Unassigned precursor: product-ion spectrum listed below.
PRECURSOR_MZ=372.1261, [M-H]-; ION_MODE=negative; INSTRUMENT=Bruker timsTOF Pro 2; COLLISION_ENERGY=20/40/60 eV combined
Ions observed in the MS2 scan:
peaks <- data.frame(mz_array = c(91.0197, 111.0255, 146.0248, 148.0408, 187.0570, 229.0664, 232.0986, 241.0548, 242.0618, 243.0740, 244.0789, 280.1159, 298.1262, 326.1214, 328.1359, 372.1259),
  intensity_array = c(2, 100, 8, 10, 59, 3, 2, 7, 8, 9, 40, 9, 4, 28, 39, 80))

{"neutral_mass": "373.1326", "precursor_ion": "C20H19FNO5-", "fragments": "328.1359 C19H19FNO3-, 326.1214 C19H17FNO3-, 244.0789 C14H11FNO2-, 187.0570 C12H8FO-, 111.0255 C6H4FO-", "neutral_losses": "CO2 (carbon dioxide) to 328.1359, CH2O2 (formic acid (or H2O + CO)) to 326.1214", "formula": "C20H20FNO5", "rdbe": "11", "groups": "carboxylic acid, amide, benzene ring, aryl fluoride", "smiles": "O=C(c1ccc(Oc2cccc(F)c2)cc1)N(CC(=O)O)C1CCOCC1"}
